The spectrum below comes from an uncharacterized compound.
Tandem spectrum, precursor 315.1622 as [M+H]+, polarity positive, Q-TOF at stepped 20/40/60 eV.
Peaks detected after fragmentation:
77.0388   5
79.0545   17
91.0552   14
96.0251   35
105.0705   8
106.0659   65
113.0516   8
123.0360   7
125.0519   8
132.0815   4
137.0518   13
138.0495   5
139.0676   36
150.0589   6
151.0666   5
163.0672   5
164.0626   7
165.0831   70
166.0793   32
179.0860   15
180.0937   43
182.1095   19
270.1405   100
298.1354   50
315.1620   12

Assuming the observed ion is [M+H]+, M is 315.1622 - 1.0073 = 314.1549 Da.
Mass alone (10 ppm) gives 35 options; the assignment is C17H19FN4O, error +2.0 ppm, RDBE 10.
Annotated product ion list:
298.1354 C17H17FN3O+, loss of ammonia (H3N)
270.1405 C16H17FN3+, loss of formamide (or NH3 + CO) (CH3NO)
180.0937 C9H11FN3+, loss of C8H9NO
165.0831 C9H10FN2+, loss of C8H10N2O
139.0676 C7H8FN2+, loss of C10H12N2O
Likely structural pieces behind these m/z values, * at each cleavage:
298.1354 *C(C(=O)N1CCN(c2ccc(F)cn2)CC1)c1ccccc1
180.0937 *N1CCN(c2ccc(F)cn2)CC1
165.0831 *CCN(CC*)c1ccc(F)cn1
The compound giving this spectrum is 2-amino-1-[4-(5-fluoropyridin-2-yl)piperazin-1-yl]-2-phenylethan-1-one, C17H19FN4O, SMILES NC(C(=O)N1CCN(c2ccc(F)cn2)CC1)c1ccccc1.
